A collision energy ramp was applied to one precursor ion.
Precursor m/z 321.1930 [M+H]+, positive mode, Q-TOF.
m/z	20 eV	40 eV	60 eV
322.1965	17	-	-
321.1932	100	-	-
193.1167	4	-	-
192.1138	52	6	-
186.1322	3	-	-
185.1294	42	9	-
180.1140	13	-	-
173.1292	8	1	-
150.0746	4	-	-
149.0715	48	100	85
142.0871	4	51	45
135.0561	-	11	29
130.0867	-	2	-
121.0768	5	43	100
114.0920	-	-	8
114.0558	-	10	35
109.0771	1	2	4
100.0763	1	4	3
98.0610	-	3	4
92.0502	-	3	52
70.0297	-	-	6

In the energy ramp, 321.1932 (C16H25N4O3+) starts as the base peak and 121.0768 (C7H9N2+) ends as it.
Fragments: 192.1138 C10H14N3O+; 185.1294 C9H17N2O2+; 180.1140 C9H14N3O+; 149.0715 C8H9N2O+; 142.0871 C7H12NO2+; 135.0561 C7H7N2O+; 121.0768 C7H9N2+; 114.0558 C5H8NO2+
Formula: C16H24N4O3
Smiles: Cc1cccc(NC(=O)CN(C)CCC(=O)N2CCOCC2)n1
Name: 2-{methyl[3-(morpholin-4-yl)-3-oxopropyl]amino}-N-(6-methylpyridin-2-yl)acetamide
